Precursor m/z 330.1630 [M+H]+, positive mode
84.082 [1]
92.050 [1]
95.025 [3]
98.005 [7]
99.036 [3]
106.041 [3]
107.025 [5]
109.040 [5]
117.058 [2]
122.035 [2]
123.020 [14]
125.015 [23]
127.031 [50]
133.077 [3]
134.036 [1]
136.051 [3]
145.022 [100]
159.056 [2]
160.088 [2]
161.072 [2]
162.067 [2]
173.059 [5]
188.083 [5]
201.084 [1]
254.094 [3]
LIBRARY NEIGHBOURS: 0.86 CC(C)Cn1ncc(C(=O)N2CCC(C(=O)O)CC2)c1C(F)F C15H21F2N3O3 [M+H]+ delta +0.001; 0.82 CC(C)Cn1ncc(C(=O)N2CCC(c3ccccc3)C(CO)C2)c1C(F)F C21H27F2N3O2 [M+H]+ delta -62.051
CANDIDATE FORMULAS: C15H21F2N3O3 (+1.9 ppm), C13H23F4N3S (+2.6 ppm), C13H18F3N7 (-5.6 ppm), C13H29FNO3PS (-9.9 ppm); 40 CHNOPSFCl formulas within 10 ppm
FORMULA: C15H21F2N3O3
FRAGMENTS: 145.022 C5H3F2N2O+
SMILES: CC(C)Cn1cc(C(F)F)c(C(=O)N2CCCC(C(=O)O)C2)n1
NAME: 1-[4-(difluoromethyl)-1-(2-methylpropyl)-1H-pyrazole-3-carbonyl]piperidine-3-carboxylic acid
INSTRUMENT: Bruker timsTOF Pro 2
COLLISION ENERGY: 60 eV
CCS: 173.3
